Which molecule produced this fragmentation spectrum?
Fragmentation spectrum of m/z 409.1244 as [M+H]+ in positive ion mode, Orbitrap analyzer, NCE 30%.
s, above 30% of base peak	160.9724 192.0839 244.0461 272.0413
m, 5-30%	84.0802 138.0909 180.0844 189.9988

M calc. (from [M+H]+): 409.1244 - 1.0073 = 408.1171 Da
Exam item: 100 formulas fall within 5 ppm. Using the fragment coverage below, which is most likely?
C14H25ClN6O2S2 +0.6 ppm, 97%
C19H24N2O4S2 -1.5 ppm, 97%
C17H18F2N6O2S -2.2 ppm, 85%
Equal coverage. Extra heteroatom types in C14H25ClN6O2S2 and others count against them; C19H24N2O4S2 stands (-1.5 ppm, RDBE 9).
Explaining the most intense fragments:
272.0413 C11H14NO3S2+, loss of C8H11NO
244.0461 C10H14NO2S2+, loss of C9H11NO2
189.9988 C6H8NO2S2+, loss of C13H17NO2
160.9724 C5H5O2S2+, loss of C14H20N2O2
138.0909 C8H12NO+, loss of C11H13NO3S2
84.0802 C5H10N+, loss of C14H15NO4S2; tetrahydropyridinium (piperidine type)
Give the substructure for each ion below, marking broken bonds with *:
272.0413 *C(=O)C1CCCN(S(=O)(=O)c2ccc(C)s2)C1
244.0461 *C1CCCN(S(=O)(=O)c2ccc(C)s2)C1
160.9724 *S(=O)(=O)c1ccc(C)s1
138.0909 *Nc1ccc(OC)c(C)c1
Final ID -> COc1ccc(NC(=O)C2CCCN(S(=O)(=O)c3ccc(C)s3)C2)cc1C | C19H24N2O4S2
